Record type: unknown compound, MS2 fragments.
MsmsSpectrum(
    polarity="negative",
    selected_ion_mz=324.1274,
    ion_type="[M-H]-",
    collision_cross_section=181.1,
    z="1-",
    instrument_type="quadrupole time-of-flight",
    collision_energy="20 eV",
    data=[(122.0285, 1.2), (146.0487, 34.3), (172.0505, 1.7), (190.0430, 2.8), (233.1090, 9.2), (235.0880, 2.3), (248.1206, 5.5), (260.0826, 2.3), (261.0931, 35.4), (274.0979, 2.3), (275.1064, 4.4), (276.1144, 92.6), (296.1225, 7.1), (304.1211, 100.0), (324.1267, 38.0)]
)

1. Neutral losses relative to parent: FH (hydrogen fluoride) to 304.1211
2. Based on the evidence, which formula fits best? C17H16FN5O
3. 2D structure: CCc1ccc(C(=O)Nc2cc(-n3nnnc3C)ccc2F)cc1
4. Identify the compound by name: 4-ethyl-N-[2-fluoro-5-(5-methyl-1H-1,2,3,4-tetrazol-1-yl)phenyl]benzamide
